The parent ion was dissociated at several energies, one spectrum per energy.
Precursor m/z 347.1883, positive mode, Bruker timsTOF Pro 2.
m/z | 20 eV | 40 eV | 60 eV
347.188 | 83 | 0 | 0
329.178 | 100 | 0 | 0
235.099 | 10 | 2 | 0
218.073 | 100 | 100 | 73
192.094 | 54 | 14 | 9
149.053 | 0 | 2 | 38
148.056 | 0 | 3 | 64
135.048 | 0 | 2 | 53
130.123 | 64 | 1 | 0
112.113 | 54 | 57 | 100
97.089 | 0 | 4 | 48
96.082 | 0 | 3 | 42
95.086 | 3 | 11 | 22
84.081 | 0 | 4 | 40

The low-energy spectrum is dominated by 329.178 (C18H22FN4O+), the high-energy spectrum by 112.113 (C7H14N+).
Which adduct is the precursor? [M+H]+. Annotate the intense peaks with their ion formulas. 329.178 C18H22FN4O+; 235.099 C11H12FN4O+; 218.073 C11H9FN3O+; 192.094 C10H11FN3+; 130.123 C7H16NO+; 112.113 C7H14N+; 97.089 C6H11N+; 96.082 C6H10N+. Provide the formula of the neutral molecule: C18H23FN4O2. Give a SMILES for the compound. Cc1cc(NC(=O)N2CCCC2C(C)(C)O)nn1-c1cccc(F)c1. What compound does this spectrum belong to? N-[1-(3-fluorophenyl)-5-methyl-1H-pyrazol-3-yl]-2-(2-hydroxypropan-2-yl)pyrrolidine-1-carboxamide.
